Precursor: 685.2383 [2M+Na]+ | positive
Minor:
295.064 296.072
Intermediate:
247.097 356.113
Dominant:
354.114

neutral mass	331.1242
formula	C18H21NO3S
fragments	354.114 C18H21NNaO3S+, 296.072 C15H15NNaO2S+
smiles	COCCS(=O)Cc1cccc(NC(=O)c2cccc(C)c2)c1
instrument	Bruker timsTOF Pro 2
collision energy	40 eV
ccs	255.8
